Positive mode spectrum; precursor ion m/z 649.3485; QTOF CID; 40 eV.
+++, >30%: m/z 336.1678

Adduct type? [2M+Na]+. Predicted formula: C18H23N3O2. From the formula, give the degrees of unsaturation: 9.
